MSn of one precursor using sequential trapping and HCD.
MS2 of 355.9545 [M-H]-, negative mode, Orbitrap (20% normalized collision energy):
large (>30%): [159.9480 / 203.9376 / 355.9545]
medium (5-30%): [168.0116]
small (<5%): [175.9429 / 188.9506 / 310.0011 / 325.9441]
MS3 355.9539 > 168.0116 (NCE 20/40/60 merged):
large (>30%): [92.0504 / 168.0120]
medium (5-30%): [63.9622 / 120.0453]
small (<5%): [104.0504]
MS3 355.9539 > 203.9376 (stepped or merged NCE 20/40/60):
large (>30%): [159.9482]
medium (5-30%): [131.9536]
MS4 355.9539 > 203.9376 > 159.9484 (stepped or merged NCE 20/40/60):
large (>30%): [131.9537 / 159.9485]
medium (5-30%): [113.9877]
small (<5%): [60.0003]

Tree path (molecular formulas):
C14H8Cl2NO4S- -(C7H2Cl2O2)-> C7H6NO2S-
1. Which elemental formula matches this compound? C14H9Cl2NO4S
2. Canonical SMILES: O=C(c1cc(Cl)c(O)c(Cl)c1)N1CS(=O)(=O)c2ccccc21
3. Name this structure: Dotinurad
